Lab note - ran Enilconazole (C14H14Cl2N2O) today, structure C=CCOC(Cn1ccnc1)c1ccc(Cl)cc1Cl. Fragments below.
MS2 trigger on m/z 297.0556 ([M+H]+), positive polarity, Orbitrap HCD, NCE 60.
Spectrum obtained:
over 30% at m/z 158.976 69.044 41.038.
5 to 30% at m/z 176.039 172.992 141.070 109.076 81.044.
